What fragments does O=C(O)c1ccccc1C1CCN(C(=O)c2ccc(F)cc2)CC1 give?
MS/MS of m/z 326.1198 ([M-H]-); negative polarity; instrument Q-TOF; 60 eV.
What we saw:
mz:
77.0401; 95.0305; 103.0198; 137.0413; 148.0564; 150.0348; 162.0363; 164.0512
height:
4; 100; 4; 8; 7; 3; 61; 4
CCS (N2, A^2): 182.1
